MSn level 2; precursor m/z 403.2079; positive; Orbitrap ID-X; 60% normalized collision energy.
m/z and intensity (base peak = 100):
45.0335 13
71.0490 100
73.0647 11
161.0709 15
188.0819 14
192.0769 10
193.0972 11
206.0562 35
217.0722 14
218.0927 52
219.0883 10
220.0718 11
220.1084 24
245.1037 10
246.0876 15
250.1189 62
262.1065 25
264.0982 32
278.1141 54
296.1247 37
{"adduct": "[M+H]+", "formula": "C19H26N6O4", "smiles": "COCCCn1c(C(=O)NCCCn2ccnc2)cc2c(=O)n(C)c(=O)n(C)c21"}
